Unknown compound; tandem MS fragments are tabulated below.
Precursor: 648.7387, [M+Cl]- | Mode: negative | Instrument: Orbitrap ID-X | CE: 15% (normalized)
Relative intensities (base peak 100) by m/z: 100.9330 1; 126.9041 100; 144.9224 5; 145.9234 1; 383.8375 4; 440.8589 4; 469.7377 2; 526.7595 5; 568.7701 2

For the [M+Cl]- case the neutral comes to 648.7387 - 34.9694 = 613.7693 Da.
The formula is C11H9I3N2O4 (-0.6 ppm, RDBE 7).
Given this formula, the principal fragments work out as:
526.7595 C8H6I3N2O-, loss of C3H3ClO3
440.8589 C10H7I2N2O2-, loss of CH2ClIO2
383.8375 C8H4I2NO-, loss of C3H5ClINO3
Our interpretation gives iotalamic acid (C11H9I3N2O4): CNC(=O)c1c(I)c(NC(C)=O)c(I)c(C(=O)O)c1I
Classification: Benzenoids > Benzene and substituted derivatives > Benzoic acids and derivatives
